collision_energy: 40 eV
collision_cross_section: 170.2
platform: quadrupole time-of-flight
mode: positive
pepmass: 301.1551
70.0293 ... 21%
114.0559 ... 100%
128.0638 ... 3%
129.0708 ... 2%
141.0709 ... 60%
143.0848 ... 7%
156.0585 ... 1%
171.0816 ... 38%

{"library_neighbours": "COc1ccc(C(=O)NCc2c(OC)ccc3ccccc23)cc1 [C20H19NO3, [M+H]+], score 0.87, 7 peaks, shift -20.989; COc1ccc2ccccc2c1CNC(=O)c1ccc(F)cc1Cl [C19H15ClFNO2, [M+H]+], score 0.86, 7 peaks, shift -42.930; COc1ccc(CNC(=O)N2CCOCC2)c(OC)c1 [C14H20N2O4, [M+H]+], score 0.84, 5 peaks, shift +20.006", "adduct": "[M+H]+", "candidate_formulas": "C17H20N2O3 (+1.4 ppm), C15H25O4P (-4.1 ppm), C10H17FN8O2 (+6.6 ppm), C10H25N2O6P (+9.3 ppm); 33 CHNOPSFCl formulas within 10 ppm", "formula": "C17H20N2O3", "smiles": "COc1ccc2ccccc2c1CNC(=O)N1CCOCC1", "name": "N-[(2-methoxynaphthalen-1-yl)methyl]morpholine-4-carboxamide"}
